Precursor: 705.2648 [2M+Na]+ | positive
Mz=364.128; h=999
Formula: C18H19N3O4
Fragments: 364.128 C18H19N3NaO4+
Rdbe: 11
Instrument: Bruker timsTOF Pro 2
Collision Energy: 60 eV
Ccs: 253.2
